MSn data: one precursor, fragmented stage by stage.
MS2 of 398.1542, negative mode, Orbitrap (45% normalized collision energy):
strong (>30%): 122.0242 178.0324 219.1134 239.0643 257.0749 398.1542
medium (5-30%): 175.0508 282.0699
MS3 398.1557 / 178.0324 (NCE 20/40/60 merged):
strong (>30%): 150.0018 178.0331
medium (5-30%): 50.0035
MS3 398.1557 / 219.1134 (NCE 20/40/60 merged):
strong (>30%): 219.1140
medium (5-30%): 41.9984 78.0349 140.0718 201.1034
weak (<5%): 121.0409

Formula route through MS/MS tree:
C21H24N3O3S-, minus C12H16N2O2 gives C9H8NOS-
Q: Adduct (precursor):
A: [M-H]-
Q: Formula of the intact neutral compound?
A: C21H25N3O3S
Q: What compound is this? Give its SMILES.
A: O=C(Nc1sc2c(c1C(=O)NC1CCC(O)CC1)CCCC2)c1cccnc1
